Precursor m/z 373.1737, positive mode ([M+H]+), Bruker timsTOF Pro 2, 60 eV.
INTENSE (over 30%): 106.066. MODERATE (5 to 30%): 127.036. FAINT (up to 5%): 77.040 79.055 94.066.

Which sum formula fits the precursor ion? C21H23F2N2O2+. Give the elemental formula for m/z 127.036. C7H5F2+. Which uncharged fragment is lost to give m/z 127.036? C14H18N2O2. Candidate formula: C21H22F2N2O2. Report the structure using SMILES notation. CC(=O)Nc1ccc(CNC(=O)C2(c3cc(F)cc(F)c3)CCCC2)cc1.
